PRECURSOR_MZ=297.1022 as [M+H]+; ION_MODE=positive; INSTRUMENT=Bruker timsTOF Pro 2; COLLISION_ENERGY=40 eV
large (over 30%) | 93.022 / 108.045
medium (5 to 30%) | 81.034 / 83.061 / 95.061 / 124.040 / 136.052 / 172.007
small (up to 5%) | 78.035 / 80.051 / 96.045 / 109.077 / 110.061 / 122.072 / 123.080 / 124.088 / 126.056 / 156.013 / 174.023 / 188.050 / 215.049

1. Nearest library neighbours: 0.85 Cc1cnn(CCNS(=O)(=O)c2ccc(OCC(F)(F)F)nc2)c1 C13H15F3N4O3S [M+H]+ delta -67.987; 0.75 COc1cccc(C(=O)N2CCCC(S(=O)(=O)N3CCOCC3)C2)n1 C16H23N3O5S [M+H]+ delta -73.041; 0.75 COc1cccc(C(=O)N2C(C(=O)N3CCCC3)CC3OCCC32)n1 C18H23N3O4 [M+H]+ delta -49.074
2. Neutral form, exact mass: 296.0943
3. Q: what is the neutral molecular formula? C12H16N4O3S
4. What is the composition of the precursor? C12H17N4O3S+
5. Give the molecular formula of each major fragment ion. 215.049 C8H11N2O3S+; 172.007 C6H6NO3S+; 156.013 C6H6NO2S+; 108.045 C6H6NO+; 96.045 C5H6NO+; 95.061 C5H7N2+; 83.061 C4H7N2+; 80.051 C5H6N+
6. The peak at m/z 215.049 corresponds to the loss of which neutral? C4H6N2
7. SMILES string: COc1ccc(S(=O)(=O)NCCn2cc(C)cn2)cn1
